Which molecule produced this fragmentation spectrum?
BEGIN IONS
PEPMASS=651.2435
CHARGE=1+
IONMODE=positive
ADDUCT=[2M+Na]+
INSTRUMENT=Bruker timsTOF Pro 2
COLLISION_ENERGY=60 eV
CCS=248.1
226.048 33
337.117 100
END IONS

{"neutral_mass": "314.1267", "precursor_ion": "C34H36N4NaO8+", "fragments": "337.117 C17H18N2NaO4+", "formula": "C17H18N2O4", "rdbe": "10", "groups": "carboxylic acid, amide, methoxy, benzene ring, pyridine, piperidine", "smiles": "C(=O)(O)C1CCCN(C(=O)c2ccc3cc(OC)ccc3n2)C1"}
